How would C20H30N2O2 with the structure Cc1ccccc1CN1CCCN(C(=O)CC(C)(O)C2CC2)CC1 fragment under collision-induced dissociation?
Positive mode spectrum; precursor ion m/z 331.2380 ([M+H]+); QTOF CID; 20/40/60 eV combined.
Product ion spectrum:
**30-100%** 105.070, 313.228
**5-30%** 77.039, 79.055, 103.055, 203.118
**0-5%** 99.092, 101.108, 109.065, 127.087, 203.155, 205.170, 213.128, 231.150, 331.238
Collision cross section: 174.5
